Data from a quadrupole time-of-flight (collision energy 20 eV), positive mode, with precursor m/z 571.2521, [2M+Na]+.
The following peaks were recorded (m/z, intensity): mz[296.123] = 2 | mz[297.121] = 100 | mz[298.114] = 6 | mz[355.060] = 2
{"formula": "C15H18N2O3"}
